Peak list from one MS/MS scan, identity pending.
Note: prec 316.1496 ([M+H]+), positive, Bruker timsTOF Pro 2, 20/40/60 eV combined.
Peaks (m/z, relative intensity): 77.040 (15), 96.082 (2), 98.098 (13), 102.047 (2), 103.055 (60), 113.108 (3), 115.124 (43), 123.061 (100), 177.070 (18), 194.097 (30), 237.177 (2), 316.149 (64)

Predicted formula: C14H22FN3O2S. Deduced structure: c1cccc(C(C)N2CCCC(CNS(N)(=O)=O)C2)c1F.
